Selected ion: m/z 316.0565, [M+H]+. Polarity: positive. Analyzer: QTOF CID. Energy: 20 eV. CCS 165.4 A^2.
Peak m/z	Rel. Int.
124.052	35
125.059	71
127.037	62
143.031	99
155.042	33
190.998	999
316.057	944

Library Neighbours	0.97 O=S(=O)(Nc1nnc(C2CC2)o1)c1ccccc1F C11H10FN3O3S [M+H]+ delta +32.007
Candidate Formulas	C12H11F2N3O3S (+1.0 ppm), C9H12F3N3O4S (-2.7 ppm), C15H10FN3O2S (+4.6 ppm), C8H13ClF2N5O2P (+9.1 ppm), C9H15F2N3O3S2 (-9.7 ppm); 74 CHNOPSFCl formulas within 10 ppm
Formula	C12H11F2N3O3S
Fragments	190.998 C7H5F2O2S+, 127.037 C7H5F2+
Smiles	Cc1cc(F)c(S(=O)(=O)Nc2nnc(C3CC3)o2)cc1F
